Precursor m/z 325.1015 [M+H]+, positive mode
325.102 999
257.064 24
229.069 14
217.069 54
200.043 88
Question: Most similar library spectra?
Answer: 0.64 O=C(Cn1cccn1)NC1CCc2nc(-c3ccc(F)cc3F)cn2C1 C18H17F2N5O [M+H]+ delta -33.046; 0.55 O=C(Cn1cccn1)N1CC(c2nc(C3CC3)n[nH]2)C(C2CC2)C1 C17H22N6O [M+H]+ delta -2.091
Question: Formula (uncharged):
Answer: C13H11F3N6O
Question: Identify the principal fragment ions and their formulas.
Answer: 217.069 C8H8F3N4+, 200.043 C8H5F3N3+
Question: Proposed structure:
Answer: O=C(Cn1ccnc1)NCc1nnc2cc(C(F)(F)F)ccn12
Question: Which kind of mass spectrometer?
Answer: Orbitrap ID-X
Question: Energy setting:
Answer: NCE 15
